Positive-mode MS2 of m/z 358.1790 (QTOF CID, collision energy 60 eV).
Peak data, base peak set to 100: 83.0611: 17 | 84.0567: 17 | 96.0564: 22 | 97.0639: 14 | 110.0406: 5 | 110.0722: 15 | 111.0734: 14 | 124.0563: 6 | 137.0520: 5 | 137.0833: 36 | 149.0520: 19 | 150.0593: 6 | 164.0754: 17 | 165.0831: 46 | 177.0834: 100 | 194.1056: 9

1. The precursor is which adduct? [M+H]+
2. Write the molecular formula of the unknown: C17H20FN7O
3. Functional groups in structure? amide; secondary amine; benzene ring; imidazole; aryl fluoride
4. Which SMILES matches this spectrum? Cc1nnc2n1CC(C(=O)NCCc1nc3c(F)cccc3n1C)NC2
